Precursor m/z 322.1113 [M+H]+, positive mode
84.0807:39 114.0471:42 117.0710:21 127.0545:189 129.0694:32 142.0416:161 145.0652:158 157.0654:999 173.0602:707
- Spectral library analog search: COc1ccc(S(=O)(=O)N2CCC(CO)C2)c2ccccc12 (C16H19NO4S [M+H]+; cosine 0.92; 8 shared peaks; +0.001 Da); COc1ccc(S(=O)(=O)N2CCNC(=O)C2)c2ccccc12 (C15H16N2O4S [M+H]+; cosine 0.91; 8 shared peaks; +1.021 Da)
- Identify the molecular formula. C16H19NO4S
- Annotate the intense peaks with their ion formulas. 157.0654 C11H9O+, 145.0652 C10H9O+, 142.0416 C10H6O+, 129.0694 C10H9+, 127.0545 C10H7+, 114.0471 C9H6+, 84.0807 C5H10N+
- Substructures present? methoxy, sulfonamide, benzene ring
- Resolved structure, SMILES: COc1ccc(S(=O)(=O)NCC2CCCO2)c2ccccc12
- Instrument: Bruker timsTOF Pro 2
- CE: 40 eV
- CCS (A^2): 170.8
